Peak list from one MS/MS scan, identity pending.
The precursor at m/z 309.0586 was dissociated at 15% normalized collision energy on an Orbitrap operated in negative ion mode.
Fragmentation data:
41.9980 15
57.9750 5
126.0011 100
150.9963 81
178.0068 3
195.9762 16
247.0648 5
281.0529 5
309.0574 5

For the [M-H]- case the neutral comes to 309.0586 + 1.0073 = 310.0659 Da.
Only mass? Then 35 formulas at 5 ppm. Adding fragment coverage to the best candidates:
C8H12F2N6O3S -0.3 ppm, 91%
C9H16FN4O3PS -1.9 ppm, 100%
C10H16ClFN4O2S -2.5 ppm, 100%
C11H14N6OS2 -3.8 ppm, 100%
C11H20ClN2O2PS -4.1 ppm, 93%
Parsimony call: C11H14N6OS2 (-3.8 ppm, RDBE 8) beats C9H16FN4O3PS, which covers the fragments equally but needs more heteroatom kinds.
Proposed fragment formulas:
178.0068 C5H2N6S-, loss of C6H11OS
126.0011 C5H4NOS-, loss of C6H9N5S
57.9750 CNS-, loss of C10H13N5OS
41.9980 CNO-, loss of C10H13N5S2; cyanate
With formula C11H14N6OS2, the structure that explains the spectrum is CCCCn1nnc(NC(=S)NC(=O)c2cccs2)n1.
Be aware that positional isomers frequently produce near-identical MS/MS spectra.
